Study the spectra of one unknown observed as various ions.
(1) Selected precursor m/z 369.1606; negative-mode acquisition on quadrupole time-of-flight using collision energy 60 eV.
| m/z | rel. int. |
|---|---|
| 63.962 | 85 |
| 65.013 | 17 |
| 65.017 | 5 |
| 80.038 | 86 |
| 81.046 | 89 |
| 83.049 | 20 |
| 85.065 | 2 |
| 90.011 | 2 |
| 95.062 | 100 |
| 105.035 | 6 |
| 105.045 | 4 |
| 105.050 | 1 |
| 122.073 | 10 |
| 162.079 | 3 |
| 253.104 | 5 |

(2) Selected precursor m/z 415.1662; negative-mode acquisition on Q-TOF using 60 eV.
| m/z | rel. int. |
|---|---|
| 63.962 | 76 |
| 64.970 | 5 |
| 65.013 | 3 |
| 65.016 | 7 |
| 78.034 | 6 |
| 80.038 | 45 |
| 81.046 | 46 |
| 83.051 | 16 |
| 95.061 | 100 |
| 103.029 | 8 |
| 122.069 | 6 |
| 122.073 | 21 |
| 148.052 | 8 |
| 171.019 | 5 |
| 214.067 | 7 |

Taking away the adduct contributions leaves 370.1679 from 369.1606 as [M-H]-; 370.1680 from 415.1662 as [M+HCOO]-.
Question: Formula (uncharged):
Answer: C16H26N4O4S
Question: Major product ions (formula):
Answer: from the [M-H]- precursor, 95.062 C5H7N2-, 83.049 C5H7O-, 81.046 C4H5N2-, 80.038 C4H4N2-, 63.962 O2S-
Question: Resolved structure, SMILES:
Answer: Cn1cc(C2CS(=O)(=O)CCN2C(=O)NCCOC2CCCC2)cn1
